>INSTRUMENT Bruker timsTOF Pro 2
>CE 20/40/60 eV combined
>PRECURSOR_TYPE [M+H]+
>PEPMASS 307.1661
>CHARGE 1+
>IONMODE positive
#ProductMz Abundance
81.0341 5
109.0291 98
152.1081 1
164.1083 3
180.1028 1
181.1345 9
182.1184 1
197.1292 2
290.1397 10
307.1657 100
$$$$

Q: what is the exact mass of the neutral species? 306.1580
Assign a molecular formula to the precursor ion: C16H23N2O4+
Annotated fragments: 290.1397 C16H20NO4+; 181.1345 C10H17N2O+; 109.0291 C6H5O2+; 81.0341 C5H5O+
Fragment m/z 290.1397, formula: C16H20NO4+
Neutral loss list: H3N (ammonia) to 290.1397
What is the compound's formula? C16H22N2O4
What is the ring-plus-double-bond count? 7
Please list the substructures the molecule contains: amide; piperidine; furan
Any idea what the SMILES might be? Cc1cc(C(=O)N2CCC(C3OCCC3C(N)=O)CC2)co1
Best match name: (2R,3S)-2-[1-(5-methylfuran-3-carbonyl)piperidin-4-yl]oxolane-3-carboxamide
